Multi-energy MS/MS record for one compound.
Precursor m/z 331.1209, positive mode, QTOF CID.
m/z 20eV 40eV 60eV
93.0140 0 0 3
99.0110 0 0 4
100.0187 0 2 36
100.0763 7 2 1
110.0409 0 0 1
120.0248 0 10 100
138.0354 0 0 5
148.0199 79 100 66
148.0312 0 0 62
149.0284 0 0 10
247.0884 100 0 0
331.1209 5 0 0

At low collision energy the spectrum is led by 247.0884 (C13H12FN2O2+); at high energy, 120.0248 (C7H3FN+) takes over.
Which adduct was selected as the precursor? [M+H]+
Main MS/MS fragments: 247.0884 C13H12FN2O2+, 148.0199 C8H3FNO+, 120.0248 C7H3FN+, 100.0187 C7H2N+
MolecularFormula: C16H15FN4O3
Please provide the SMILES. c1(C)noc(C2C(C)OCCN2C(=O)c2ccc(F)c(C#N)c2)n1
